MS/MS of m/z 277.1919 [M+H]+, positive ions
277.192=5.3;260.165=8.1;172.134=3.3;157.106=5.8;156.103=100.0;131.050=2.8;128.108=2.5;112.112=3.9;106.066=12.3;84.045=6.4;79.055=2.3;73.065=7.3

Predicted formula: C16H24N2O2. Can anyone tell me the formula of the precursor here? C16H25N2O2+. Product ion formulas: 260.165 C16H22NO2+; 172.134 C9H18NO2+; 156.103 C8H14NO2+; 112.112 C7H14N+; 106.066 C7H8N+; 84.045 C4H6NO+; 73.065 C4H9O+. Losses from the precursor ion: H3N (ammonia) to 260.165. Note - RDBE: 6. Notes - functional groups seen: amide; primary amine; benzene ring; morpholine. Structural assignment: CC1CN(C(=O)CC(N)c2ccccc2)CC(C)(C)O1. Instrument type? Bruker timsTOF Pro 2. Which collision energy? stepped 20/40/60 eV. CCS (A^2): 170.9.
